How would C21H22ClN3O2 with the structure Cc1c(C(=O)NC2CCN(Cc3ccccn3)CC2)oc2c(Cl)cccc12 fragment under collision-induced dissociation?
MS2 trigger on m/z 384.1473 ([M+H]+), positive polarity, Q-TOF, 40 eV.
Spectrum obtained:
mass | Rel. Int. | Ion
----- | ----- | -----
175.1238 | 1.00 | C11H15N2+
121.0768 | 0.92 | C7H9N2+
193.0057 | 0.25 | C10H6ClO2+
92.0500 | 0.19 | C6H6N+
83.0731 | 0.11 | C5H9N+
144.0816 | 0.11 | C10H10N+
146.0970 | 0.09 | C10H12N+
82.0654 | 0.08 | C5H8N+
93.0575 | 0.08 | C6H7N+
147.0927 | 0.08 | 
173.1080 | 0.08 | C11H13N2+
384.1473 | 0.08 | C21H23ClN3O2+
158.0971 | 0.07 | C11H12N+
132.0817 | 0.06 | C9H10N+
134.0934 | 0.06 | 
276.0791 | 0.06 | C15H15ClNO2+
133.0772 | 0.06 | 
94.0652 | 0.05 | C6H8N+
68.0497 | 0.05 | C4H6N+
